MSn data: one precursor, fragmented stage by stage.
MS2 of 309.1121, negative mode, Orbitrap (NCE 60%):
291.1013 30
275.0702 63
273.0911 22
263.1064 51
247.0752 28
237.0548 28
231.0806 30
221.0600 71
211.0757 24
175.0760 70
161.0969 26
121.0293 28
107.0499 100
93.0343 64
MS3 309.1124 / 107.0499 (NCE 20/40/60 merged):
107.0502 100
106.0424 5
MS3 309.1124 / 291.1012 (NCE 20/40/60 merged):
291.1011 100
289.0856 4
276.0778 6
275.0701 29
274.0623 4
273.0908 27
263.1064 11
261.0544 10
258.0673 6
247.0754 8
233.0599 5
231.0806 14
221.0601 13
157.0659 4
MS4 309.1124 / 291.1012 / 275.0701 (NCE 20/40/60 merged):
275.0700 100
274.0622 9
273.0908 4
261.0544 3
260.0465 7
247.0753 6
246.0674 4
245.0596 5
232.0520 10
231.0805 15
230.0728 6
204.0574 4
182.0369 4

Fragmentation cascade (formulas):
C19H17O4-, minus C12H10O3 gives C7H7O-
C19H17O4-, minus H2O gives C19H15O3-, minus CH4 gives C18H11O3-
Question: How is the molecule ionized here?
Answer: [M-H]-
Question: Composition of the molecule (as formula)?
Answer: C19H18O4
Question: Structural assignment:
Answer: CC1Cc2ccc3c(c2C(O)C1)C(=O)c1cccc(O)c1C3O
Question: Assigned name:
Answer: 1,7,8-trihydroxy-3-methyl-2,3,4,7-tetrahydro-1H-benzo[a]anthracen-12-one
